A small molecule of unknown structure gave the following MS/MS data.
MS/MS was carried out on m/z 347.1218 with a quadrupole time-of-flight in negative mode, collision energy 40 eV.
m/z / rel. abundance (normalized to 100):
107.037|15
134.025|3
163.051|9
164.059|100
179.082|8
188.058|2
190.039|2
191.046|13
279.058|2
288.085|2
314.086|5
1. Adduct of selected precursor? [M-H]-
2. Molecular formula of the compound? C18H18F2N2O3
3. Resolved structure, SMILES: C(Cc1cc(F)ccc1F)C(=O)Nc1ccc(OC)cc1C(=O)NC
4. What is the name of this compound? 2-[3-(2,5-difluorophenyl)propanamido]-5-methoxy-N-methylbenzamide
